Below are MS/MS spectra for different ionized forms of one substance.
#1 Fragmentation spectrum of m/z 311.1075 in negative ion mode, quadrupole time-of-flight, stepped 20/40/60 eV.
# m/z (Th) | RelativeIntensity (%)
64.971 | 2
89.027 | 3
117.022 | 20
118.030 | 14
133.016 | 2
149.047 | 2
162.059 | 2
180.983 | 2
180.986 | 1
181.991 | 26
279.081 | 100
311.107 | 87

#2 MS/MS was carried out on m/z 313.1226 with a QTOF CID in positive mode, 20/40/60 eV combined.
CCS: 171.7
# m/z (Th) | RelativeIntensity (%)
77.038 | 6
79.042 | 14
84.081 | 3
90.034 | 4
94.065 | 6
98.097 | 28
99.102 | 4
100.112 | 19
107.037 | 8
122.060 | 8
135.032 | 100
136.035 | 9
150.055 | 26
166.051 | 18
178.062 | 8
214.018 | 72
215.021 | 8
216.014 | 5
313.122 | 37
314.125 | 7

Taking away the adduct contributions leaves 312.1148 from 311.1075 as [M-H]-, 312.1153 from 313.1226 as [M+H]+.
formula: C14H20N2O4S
fragments: from the [M+H]+ precursor, 214.018 C8H8NO4S+, 150.055 C8H8NO2+, 135.032 C7H5NO2+, 100.112 C6H14N+, 98.097 C6H12N+
smiles: COC(=O)Nc1ccc(S(=O)(=O)N2CCC(C)CC2)cc1
